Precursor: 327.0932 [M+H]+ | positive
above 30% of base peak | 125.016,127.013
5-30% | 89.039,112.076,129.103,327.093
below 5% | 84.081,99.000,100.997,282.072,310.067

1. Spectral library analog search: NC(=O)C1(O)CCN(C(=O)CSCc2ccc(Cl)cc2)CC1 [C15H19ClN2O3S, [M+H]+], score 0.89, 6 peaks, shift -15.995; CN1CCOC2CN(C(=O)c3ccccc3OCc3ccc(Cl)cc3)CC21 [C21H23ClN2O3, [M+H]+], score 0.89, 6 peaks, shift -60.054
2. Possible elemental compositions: C23H15Cl (-0.9 ppm), C8H19ClN8S2 (-1.0 ppm), C15H19ClN2O2S (+1.1 ppm), C8H19ClF3N4O2P (-8.3 ppm), C9H19Cl2F3N4O (-8.8 ppm); 79 CHNOPSFCl formulas within 10 ppm
3. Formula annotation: C15H19ClN2O2S
4. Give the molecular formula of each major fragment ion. 129.103 C6H13N2O+, 125.016 C7H6Cl+, 112.076 C6H10NO+, 89.039 C7H5+
5. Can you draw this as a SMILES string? Clc1ccc(CSCC(=O)N2CCC(C(N)=O)CC2)cc1
6. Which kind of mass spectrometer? Bruker timsTOF Pro 2
7. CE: stepped 20/40/60 eV
8. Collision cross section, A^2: 167.9
